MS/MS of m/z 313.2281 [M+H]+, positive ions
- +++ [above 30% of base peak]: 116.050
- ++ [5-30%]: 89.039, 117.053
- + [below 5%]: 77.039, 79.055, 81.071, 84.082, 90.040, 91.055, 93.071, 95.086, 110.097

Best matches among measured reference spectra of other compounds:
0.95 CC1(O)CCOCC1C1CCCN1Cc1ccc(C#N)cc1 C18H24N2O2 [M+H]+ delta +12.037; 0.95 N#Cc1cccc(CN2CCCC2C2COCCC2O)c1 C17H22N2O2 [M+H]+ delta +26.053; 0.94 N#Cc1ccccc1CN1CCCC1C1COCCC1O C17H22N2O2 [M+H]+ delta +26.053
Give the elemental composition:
C20H28N2O
Can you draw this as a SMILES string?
CC1CCC(O)C(C2CCCCN2Cc2ccc(C#N)cc2)C1
Instrument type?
Bruker timsTOF Pro 2
CE:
60 eV
Collision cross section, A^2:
179.2
